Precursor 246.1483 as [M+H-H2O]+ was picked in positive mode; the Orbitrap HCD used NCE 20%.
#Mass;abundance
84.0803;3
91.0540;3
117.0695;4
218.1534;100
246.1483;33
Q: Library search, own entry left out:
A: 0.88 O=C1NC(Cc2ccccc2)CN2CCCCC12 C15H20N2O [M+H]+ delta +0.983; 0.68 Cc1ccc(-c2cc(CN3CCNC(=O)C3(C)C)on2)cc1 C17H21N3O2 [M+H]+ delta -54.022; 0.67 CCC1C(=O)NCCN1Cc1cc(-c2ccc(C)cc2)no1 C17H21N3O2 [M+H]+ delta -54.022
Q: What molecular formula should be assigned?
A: C15H21NO3
Q: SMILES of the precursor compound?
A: OC(=O)C1(NC(CO)Cc2ccccc2)CCCC1
